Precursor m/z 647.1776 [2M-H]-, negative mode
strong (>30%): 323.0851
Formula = C15H14F2N2O4
Fragments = 323.0851 C15H13F2N2O4-
Instrument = Bruker timsTOF Pro 2
Collision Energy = 20 eV
Ccs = 238.3
